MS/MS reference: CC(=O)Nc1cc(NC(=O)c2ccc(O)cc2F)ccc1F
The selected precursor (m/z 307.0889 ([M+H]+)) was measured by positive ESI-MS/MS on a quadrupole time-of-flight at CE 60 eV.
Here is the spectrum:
80.0499[5%]
83.0300[44%]
107.0609[26%] [C6H7N2+]
110.0409[13%]
111.0246[18%] [C6H4FO+]
127.0674[11%]
139.0199[100%]
